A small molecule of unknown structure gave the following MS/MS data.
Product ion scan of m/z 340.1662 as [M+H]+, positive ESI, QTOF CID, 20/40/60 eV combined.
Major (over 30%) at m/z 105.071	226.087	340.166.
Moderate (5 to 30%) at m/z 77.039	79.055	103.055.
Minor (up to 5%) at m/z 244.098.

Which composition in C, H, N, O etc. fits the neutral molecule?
C19H21N3O3
Structure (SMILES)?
Cc1cccc(Cn2cccc(C(=O)N3CCC(C(N)=O)C3)c2=O)c1
